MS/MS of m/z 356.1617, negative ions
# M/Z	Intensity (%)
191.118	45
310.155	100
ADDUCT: [M+HCOO]-
FORMULA: C18H21N3O2
FRAGMENTS: 310.155 C18H20N3O2-, 191.118 C11H15N2O-
SMILES: CC(C)(C)N(NC(=O)Nc1ccccc1)C(=O)c1ccccc1
INSTRUMENT: Orbitrap ID-X
COLLISION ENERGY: NCE 20%
